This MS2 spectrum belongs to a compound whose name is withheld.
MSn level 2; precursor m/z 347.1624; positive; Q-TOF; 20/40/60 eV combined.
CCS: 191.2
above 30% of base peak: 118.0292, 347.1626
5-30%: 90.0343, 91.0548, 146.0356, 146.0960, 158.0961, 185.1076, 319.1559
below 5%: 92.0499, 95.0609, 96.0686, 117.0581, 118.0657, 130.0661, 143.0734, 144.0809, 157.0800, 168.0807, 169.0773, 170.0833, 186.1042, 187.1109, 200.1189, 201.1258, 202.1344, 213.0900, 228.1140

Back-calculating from [M+H]+, 347.1624 - 1.0073 yields a neutral mass of 346.1551 Da.
My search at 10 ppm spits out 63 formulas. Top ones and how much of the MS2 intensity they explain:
C16H19FN6O2 -0.7 ppm, 99%
C11H20ClFN10 +1.8 ppm, 99%
C19H18N6O +2.6 ppm, 99%
Equal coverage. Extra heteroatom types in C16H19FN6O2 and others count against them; C19H18N6O stands (+2.6 ppm, RDBE 14).
Fragments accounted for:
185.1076 C12H13N2+, loss of C7H6N4O
146.0356 C7H4N3O+, loss of C12H15N3
96.0686 C5H8N2+, loss of C14H11N4O
95.0609 C5H7N2+, loss of C14H12N4O
91.0548 C7H7+, loss of C12H12N6O
Possible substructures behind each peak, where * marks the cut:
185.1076 *c1cnn(-c2ccccc2C)c1CC
146.0356 *C(=O)c1ccc2[nH]nnc2c1
96.0686 *c1cnn(*)c1CC
95.0609 *c1cnn(*)c1CC
Compound: n1(-c2ccccc2C)ncc(NC(=O)c2ccc3[nH]nnc3c2)c1CC; Formula: C19H18N6O
